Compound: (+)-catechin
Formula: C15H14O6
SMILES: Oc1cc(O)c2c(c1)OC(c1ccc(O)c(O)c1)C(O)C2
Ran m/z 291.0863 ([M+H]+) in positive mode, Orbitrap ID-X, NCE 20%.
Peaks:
over 30% at m/z 123.044 [C7H7O2+], 139.039 [C7H7O3+].
5 to 30% at m/z 147.044 [C9H7O2+], 165.055 [C9H9O3+], 207.065.
up to 5% at m/z 151.039 [C8H7O3+], 163.039 [C9H7O3+], 169.049 [C8H9O4+], 291.087 [C15H15O6+].
